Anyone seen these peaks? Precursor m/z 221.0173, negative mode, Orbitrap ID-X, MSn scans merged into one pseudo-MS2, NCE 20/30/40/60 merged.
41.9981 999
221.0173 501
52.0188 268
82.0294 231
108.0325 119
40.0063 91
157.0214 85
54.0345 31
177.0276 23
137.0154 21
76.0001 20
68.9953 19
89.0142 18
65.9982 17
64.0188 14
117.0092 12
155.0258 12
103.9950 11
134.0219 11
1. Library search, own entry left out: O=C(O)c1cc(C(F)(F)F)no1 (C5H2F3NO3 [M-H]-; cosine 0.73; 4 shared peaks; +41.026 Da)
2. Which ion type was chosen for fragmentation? [M-H]-
3. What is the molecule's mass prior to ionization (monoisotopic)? 222.0252
4. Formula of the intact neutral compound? C7H5F3N2O3
5. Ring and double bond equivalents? 5
6. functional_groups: carboxylic acid; trifluoromethyl
7. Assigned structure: O=C(O)C1CC1c1nc(C(F)(F)F)no1
